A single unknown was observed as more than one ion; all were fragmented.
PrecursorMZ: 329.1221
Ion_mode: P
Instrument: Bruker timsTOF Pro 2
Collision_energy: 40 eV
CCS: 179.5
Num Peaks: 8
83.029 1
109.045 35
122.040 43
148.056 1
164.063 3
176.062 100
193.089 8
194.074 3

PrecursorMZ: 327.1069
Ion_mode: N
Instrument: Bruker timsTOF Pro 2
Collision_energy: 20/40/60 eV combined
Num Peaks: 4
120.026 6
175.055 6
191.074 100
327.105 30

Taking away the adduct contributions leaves 328.1148 from 329.1221 as [M+H]+, 328.1142 from 327.1069 as [M-H]-.
FORMULA: C17H14F2N4O
FRAGMENTS: from the [M-H]- precursor, 191.074 C9H8FN4-
SMILES: c1(-c2ccc(F)cc2)n[nH]c(CNC(=O)Cc2ccc(F)cc2)n1
